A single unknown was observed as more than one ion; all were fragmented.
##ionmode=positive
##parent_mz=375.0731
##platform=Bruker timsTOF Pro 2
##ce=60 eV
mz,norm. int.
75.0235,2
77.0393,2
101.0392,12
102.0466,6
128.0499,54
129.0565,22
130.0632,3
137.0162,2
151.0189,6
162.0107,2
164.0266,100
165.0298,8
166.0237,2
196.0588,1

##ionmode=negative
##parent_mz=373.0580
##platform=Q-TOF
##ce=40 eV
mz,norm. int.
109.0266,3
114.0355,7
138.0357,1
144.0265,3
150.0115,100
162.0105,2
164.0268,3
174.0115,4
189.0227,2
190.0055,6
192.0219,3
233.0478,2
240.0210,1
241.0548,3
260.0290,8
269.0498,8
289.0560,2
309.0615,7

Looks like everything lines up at 374.0658 from 375.0731 as [M+H]+; 374.0653 from 373.0580 as [M-H]- neutral.
What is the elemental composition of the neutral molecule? C16H14ClF3N2O3. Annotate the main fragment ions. from the [M-H]- precursor, 309.0615 C15H12ClF2N2O-; 190.0055 C10H5ClNO-; 174.0115 C10H5ClN-; 164.0268 C9H7ClN-; 150.0115 C8H5ClN-. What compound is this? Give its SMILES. O=C(Cn1ccc2ccc(Cl)cc21)N1CCC(C(=O)O)(C(F)(F)F)C1.
